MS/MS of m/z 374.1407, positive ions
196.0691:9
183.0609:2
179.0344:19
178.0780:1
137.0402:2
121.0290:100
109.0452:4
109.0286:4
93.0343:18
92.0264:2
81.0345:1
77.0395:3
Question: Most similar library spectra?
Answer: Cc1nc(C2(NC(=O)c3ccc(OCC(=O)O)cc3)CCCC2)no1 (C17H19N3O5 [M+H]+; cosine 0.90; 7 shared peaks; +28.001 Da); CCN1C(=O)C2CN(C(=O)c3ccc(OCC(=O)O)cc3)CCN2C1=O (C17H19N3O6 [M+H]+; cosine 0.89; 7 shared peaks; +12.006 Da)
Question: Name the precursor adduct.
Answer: [M+H]+
Question: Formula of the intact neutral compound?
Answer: C20H20FNO5
Question: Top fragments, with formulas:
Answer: 179.0344 C9H7O4+, 109.0452 C7H6F+
Question: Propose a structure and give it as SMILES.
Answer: Cc1cc(C2CN(C(=O)c3ccc(OCC(=O)O)cc3)CCO2)ccc1F
Question: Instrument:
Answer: Bruker timsTOF Pro 2
Question: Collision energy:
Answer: 60 eV
Question: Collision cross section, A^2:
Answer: 193.9
